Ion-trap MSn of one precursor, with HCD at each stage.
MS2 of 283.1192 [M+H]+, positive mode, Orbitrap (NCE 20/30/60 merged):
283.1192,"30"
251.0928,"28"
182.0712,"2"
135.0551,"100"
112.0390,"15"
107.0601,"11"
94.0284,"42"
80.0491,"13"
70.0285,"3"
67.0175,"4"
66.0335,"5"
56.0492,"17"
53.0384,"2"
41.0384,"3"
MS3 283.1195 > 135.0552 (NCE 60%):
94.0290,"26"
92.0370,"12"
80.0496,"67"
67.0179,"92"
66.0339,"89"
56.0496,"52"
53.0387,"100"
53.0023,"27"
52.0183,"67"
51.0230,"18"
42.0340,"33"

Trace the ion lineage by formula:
C15H15N4O2+ -(C8H8N2O)-> C7H7N2O+
FORMULA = C15H14N4O2
SMILES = c1(OC)ccccc1-c1noc(-c2cnc(C)nc2C)n1
